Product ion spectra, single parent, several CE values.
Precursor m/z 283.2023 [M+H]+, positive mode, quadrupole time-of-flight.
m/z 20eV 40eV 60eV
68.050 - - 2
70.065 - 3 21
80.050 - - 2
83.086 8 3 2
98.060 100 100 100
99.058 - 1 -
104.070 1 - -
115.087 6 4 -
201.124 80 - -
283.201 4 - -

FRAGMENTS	201.124 C9H17N2O3+; 98.060 C5H8NO+; 70.065 C4H8N+
FORMULA	C15H26N2O3
NAME	2-(cyclohexyloxy)-N-(1-methyl-5-oxopyrrolidin-3-yl)butanamide
SMILES	CCC(OC1CCCCC1)C(=O)NC1CC(=O)N(C)C1
